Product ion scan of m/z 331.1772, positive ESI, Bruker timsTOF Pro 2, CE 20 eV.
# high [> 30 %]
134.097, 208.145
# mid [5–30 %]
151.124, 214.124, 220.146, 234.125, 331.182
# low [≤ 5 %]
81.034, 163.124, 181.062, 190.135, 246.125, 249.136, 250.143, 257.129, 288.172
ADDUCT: [M+H]+
FORMULA: C17H22N4O3
SMILES: CN(C)c1cccc(CNC(=O)CNC(=O)NCc2ccco2)c1
